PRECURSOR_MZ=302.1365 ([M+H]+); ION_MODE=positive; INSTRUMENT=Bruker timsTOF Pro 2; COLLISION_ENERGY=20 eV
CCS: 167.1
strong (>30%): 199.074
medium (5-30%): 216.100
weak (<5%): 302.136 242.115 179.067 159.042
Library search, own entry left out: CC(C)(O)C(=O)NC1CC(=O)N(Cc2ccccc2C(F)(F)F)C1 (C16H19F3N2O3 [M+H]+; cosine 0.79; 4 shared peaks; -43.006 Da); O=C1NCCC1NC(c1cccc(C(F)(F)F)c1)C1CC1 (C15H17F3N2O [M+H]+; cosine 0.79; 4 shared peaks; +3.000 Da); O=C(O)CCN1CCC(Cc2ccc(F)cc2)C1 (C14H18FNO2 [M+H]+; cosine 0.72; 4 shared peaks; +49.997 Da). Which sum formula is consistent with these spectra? C15H18F3NO2. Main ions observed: 242.115 C13H15F3N+; 216.100 C11H13F3N+; 199.074 C11H10F3+; 179.067 C11H9F2+. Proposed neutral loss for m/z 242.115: C2H4O2. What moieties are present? amide; methoxy; benzene ring; trifluoromethyl. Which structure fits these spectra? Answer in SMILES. COC(C)C(=O)NC(c1cccc(C(F)(F)F)c1)C1CC1.
